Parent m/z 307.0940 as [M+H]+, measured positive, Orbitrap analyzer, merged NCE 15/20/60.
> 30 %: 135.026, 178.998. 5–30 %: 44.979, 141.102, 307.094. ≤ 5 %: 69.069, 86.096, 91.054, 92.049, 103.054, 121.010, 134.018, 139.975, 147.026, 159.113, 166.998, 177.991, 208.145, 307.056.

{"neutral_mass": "306.0861", "formula": "C15H18N2OS2", "smiles": "O=C(NCc1cc(-c2ccsc2)cs1)NC1CCCC1"}
